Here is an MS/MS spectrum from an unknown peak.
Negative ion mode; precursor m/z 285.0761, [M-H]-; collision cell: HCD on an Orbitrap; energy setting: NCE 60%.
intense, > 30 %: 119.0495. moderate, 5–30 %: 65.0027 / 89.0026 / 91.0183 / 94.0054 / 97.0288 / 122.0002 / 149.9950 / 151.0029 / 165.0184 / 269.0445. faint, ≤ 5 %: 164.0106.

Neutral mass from [M-H]-: 285.0761 + 1.0073 = 286.0834 Da.
Only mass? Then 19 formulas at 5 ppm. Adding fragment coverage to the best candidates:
C10H15N4O4P +1.0 ppm, 96%
C14H16F2O2S -1.9 ppm, 100%
C16H14O5 -2.6 ppm, 100%
Parsimony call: C16H14O5 (-2.6 ppm, RDBE 10) beats C14H16F2O2S, which covers the fragments equally but needs more heteroatom kinds.
Key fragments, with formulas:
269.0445 C15H9O5-, loss of CH4
122.0002 C6H2O3-, loss of C10H11O2
119.0495 C8H7O-, loss of C8H6O4
97.0288 C5H5O2-, loss of C11H8O3
94.0054 C5H2O2-, loss of C11H11O3
Annotated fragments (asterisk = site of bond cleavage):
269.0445 *Oc1cc(O)cc(O)c1C(=O)C=Cc1ccc(O)cc1
122.0002 *Oc1cc(O)cc(O)c1*
119.0495 *C=Cc1ccc(O)cc1
NP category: Shikimates and Phenylpropanoids; Flavonoids
We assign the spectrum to Helichrysetin, formula C16H14O5, SMILES COc1cc(O)cc(O)c1C(=O)C=Cc1ccc(O)cc1.
